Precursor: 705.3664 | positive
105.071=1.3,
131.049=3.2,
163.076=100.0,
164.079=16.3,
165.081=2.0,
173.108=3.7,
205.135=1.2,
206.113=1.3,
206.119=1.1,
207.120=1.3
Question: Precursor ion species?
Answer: [2M+H]+
Question: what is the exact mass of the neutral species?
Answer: 352.1787
Question: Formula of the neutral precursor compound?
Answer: C21H24N2O3
Question: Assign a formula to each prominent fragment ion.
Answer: 173.108 C11H13N2+, 163.076 C10H11O2+, 131.049 C9H7O+
Question: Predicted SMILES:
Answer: C1(c2ccccc2)CC(=O)NCCN1C(=O)c1cc(C)c(OC)c(C)c1
Question: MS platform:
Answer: Bruker timsTOF Pro 2
Question: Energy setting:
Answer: 60 eV
Question: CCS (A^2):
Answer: 264.9
